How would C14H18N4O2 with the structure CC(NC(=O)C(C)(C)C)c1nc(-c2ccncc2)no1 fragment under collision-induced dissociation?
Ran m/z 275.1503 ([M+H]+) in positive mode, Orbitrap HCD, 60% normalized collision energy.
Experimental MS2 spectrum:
mass	Intensity
42.034	4
57.070	28
105.044	100
121.039	22
148.050	9
